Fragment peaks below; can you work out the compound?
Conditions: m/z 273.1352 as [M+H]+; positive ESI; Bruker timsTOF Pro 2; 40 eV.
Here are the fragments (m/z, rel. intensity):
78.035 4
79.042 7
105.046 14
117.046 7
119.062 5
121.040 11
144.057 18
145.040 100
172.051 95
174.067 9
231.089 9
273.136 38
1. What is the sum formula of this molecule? C14H16N4O2
2. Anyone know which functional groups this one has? amide; pyridine; morpholine; pyrazole
3. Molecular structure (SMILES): CC1COCCN1C(=O)c1cnn(-c2cccnc2)c1
